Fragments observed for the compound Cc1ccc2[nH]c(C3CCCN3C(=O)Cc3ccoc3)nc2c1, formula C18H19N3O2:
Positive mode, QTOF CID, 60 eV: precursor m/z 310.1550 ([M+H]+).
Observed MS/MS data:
106.0656=10, 133.0767=34, 145.0768=10, 155.0612=11
169.0767=25, 170.0845=100, 183.0924=16, 185.1082=28
Collision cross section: 174.9
